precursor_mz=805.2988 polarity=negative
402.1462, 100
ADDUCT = [2M-H]-
NEUTRAL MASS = 403.1532
FORMULA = C23H21N3O4
FRAGMENTS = 402.1462 C23H20N3O4-
INSTRUMENT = Bruker timsTOF Pro 2
COLLISION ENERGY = 20 eV
CCS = 274.0
